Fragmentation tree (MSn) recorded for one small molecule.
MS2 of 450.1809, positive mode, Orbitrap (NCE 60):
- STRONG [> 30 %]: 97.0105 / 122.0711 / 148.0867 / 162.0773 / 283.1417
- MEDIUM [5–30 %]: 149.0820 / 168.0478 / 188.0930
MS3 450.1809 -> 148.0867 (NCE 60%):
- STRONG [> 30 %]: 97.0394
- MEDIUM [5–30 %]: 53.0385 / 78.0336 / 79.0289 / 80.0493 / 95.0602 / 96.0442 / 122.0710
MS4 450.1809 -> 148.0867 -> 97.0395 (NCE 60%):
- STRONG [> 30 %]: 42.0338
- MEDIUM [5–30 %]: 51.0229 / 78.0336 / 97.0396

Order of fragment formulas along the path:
C21H24N9OS+ -(C13H14N6OS)-> C8H10N3+
1. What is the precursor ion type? [M+H]+
2. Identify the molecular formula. C21H23N9OS
3. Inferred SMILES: O=C(Cc1cccs1)NCCn1ncc2c(N3CCN(c4ncccn4)CC3)ncnc21
